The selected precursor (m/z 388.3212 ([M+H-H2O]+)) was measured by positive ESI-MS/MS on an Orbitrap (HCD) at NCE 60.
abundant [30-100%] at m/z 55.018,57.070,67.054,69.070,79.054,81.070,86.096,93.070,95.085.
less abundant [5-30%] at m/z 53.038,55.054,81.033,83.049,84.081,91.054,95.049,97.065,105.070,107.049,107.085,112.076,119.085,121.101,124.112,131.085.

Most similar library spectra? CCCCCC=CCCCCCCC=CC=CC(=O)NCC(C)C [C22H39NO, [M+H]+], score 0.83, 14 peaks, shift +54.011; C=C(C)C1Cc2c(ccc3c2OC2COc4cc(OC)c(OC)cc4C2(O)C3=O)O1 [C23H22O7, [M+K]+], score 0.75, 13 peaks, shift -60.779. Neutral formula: C25H43NO3. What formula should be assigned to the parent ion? C25H42NO2+. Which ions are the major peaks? 86.096 C5H12N+; 81.070 C6H9+; 67.054 C5H7+. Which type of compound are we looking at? Organoheterocyclic compounds > Piperidines > N-acylpiperidines. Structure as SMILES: CCCCCC=CC(CCCCCCCC=CC=CC(=O)N1CCCCC1)OO.
